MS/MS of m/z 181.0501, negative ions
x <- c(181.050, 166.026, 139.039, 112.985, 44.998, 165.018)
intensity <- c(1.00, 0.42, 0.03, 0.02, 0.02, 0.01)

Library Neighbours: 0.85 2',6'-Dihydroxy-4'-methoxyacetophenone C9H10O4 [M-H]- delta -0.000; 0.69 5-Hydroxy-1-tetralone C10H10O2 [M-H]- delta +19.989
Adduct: [M-H]-
Candidate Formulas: C7H12F2OS (-1.7 ppm), C4H11ClN4O2 (+1.8 ppm), C9H10O4 (-2.9 ppm); 4 CHNOPSFCl formulas within 5 ppm
Formula: C9H10O4
Fragments: 166.026 C8H6O4-
Rdbe: 5
Np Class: Polyketides > Phloroglucinols > Acyl phloroglucinols
Smiles: COc1cc(O)cc(O)c1C(C)=O
Name: 1-(2,4-Dihydroxy-6-methoxyphenyl)ethan-1-one
Reported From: Tanacetum densum, Artemisia oliveriana, Artemisia barrelieri
Instrument: Orbitrap ID-X
Collision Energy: NCE 20
